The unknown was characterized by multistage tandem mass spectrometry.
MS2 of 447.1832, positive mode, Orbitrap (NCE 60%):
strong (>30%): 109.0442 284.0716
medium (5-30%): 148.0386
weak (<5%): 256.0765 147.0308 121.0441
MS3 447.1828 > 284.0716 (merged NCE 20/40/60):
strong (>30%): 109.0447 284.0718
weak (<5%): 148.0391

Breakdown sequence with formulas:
C25H24FN4O3+ -(C9H13N3)-> C16H11FNO3+
1. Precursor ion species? [M+H]+
2. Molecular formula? C25H23FN4O3
3. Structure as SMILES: c1cc(F)ccc1CN1C(=O)COc2ccc(C(=O)N3CCN(c4ccccn4)CC3)cc21
4. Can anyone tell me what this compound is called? 4-[(4-FLUOROPHENYL)METHYL]-6-[4-(PYRIDIN-2-YL)PIPERAZINE-1-CARBONYL]-3,4-DIHYDRO-2H-1,4-BENZOXAZIN-3-ONE
